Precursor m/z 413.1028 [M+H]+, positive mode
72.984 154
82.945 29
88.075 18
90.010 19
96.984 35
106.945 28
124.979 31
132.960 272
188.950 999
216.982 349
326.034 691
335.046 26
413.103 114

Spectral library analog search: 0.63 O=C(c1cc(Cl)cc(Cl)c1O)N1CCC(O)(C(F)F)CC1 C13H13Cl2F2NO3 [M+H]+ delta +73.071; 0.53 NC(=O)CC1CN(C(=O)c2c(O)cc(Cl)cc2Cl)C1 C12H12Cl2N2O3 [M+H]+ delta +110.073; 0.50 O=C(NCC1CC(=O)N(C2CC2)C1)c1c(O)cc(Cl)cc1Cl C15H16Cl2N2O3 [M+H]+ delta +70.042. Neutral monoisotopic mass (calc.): 412.0957. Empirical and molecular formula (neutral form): C19H22Cl2N2O4. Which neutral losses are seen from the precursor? C4H9NO (morpholine) to 326.034. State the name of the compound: 3,5-dichloro-4-ethoxy-N-[2-(furan-2-yl)-2-(morpholin-4-yl)ethyl]benzamide. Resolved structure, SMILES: CCOc1c(Cl)cc(C(=O)NCC(c2ccco2)N2CCOCC2)cc1Cl. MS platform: Orbitrap ID-X, MSn scans merged into one pseudo-MS2. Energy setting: stepped or merged NCE 15/20/40/60.
